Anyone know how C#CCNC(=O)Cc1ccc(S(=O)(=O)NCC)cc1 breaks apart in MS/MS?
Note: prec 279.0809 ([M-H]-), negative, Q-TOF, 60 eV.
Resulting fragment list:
mz 63.9637 abund 1000;
mz 64.9712 abund 405;
mz 90.0479 abund 643;
mz 105.0351 abund 32;
mz 106.0406 abund 51;
mz 107.0054 abund 57;
mz 107.0429 abund 37;
mz 117.0349 abund 107;
mz 131.0358 abund 61;
mz 137.0068 abund 46;
mz 154.0107 abund 337;
mz 197.0520 abund 30
